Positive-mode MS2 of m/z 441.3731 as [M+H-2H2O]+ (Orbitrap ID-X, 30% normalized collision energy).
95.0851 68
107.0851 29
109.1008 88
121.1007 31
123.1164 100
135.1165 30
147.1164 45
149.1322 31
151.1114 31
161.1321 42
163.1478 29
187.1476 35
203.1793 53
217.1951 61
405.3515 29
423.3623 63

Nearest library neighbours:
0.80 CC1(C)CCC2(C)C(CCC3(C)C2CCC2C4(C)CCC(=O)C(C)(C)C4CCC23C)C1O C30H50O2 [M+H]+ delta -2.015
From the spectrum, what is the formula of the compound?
C30H52O4
Formula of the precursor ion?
C30H49O2+
Major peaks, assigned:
423.3623 C30H47O+, 217.1951 C16H25+, 123.1164 C9H15+, 109.1008 C8H13+, 95.0851 C7H11+
Natural-product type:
Terpenoids / Triterpenoids
What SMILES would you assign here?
CC(C)=CCCC(C)(O)C1CCC2(C)C1C(O)CC1C3(C)CCC(O)C(C)(C)C3C(O)CC12C
Any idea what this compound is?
Protopanaxatriol
Most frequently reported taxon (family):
Araliaceae
